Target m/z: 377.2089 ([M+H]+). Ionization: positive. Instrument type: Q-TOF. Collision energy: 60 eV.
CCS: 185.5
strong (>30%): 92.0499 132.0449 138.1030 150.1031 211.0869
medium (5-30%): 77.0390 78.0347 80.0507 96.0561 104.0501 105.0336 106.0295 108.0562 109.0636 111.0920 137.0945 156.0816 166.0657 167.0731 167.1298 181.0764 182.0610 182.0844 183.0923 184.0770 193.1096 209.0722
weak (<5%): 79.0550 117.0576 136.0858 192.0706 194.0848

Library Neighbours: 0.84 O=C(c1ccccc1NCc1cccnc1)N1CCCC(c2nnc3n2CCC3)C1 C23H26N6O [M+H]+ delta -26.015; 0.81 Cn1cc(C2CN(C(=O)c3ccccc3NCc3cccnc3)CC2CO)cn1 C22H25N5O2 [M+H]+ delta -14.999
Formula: C21H24N6O
Smiles: O=C(NCCc1nnc2n1CCCC2)c1ccccc1NCc1cccnc1
Name: 2-{[(pyridin-3-yl)methyl]amino}-N-(2-{5H,6H,7H,8H-[1,2,4]triazolo[4,3-a]pyridin-3-yl}ethyl)benzamide
